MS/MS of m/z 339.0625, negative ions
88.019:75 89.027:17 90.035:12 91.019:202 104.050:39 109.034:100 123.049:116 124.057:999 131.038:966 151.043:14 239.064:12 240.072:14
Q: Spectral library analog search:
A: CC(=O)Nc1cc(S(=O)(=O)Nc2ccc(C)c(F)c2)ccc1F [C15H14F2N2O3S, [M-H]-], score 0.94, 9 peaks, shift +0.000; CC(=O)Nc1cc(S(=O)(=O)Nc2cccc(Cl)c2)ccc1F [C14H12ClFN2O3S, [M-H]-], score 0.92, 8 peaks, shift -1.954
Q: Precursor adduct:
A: [M-H]-
Q: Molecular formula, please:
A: C15H14F2N2O3S
Q: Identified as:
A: N-{2-fluoro-5-[(4-fluoro-3-methylphenyl)sulfamoyl]phenyl}acetamide
Q: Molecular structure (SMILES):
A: c1(NC(C)=O)cc(S(=O)(=O)Nc2ccc(F)c(C)c2)ccc1F
Q: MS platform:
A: Bruker timsTOF Pro 2
Q: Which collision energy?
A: 60 eV
Q: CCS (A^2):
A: 172.5
